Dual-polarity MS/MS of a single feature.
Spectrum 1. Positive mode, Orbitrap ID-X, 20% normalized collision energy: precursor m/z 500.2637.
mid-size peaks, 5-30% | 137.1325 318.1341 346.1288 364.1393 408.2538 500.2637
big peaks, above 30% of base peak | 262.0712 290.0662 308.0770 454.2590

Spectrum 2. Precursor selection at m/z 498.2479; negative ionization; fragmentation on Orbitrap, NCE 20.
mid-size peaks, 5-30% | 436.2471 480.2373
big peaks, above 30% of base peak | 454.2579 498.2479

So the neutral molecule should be 499.2564 from 500.2637 as [M+H]+, 499.2552 from 498.2479 as [M-H]-.
Formula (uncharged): C28H37NO7. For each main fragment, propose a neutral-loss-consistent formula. from the [M+H]+ precursor, 454.2590 C27H36NO5+; 318.1341 C17H20NO5+; 308.0770 C14H14NO7+; 290.0662 C14H12NO6+; 262.0712 C13H12NO5+. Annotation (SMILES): C(C=C(C)CCC=C(C)CCC=C(C)C)c1c(O)cc2c(c1O)CN(C(CCC(=O)O)C(=O)O)C2=O.
